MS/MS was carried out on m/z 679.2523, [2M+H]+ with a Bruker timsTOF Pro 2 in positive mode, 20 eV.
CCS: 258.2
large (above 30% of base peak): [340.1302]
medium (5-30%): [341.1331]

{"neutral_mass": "339.1219", "formula": "C18H17N3O4"}
